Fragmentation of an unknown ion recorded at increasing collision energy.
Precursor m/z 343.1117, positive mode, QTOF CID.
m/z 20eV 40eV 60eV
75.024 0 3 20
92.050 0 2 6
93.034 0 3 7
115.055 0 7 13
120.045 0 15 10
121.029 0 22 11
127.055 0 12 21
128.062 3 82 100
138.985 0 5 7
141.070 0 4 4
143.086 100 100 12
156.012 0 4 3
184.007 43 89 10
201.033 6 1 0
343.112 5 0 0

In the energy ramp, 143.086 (C11H11+) starts as the base peak and 128.062 (C10H8+) ends as it.
1. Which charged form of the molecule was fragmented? [M+H]+
2. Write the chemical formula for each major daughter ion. 184.007 C7H6NO3S+; 143.086 C11H11+; 128.062 C10H8+; 127.055 C10H7+; 120.045 C7H6NO+; 115.055 C9H7+; 75.024 C6H3+
3. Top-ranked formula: C18H18N2O3S
4. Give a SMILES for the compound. NS(=O)(=O)c1ccc(C(=O)NC2C3CCc4ccccc4C32)cc1
5. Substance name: N-{1H,1aH,2H,3H,7bH-cyclopropa[a]naphthalen-1-yl}-4-sulfamoylbenzamide
